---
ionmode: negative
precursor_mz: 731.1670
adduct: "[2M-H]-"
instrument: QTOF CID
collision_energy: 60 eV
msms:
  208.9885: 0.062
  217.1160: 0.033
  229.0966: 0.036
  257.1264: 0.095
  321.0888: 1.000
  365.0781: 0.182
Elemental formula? C14H17F3N2O4S
Which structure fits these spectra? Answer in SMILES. CC(C(=O)O)N1CCN(S(=O)(=O)c2ccc(C(F)(F)F)cc2)CC1
What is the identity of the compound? 2-{4-[4-(trifluoromethyl)benzenesulfonyl]piperazin-1-yl}propanoic acid
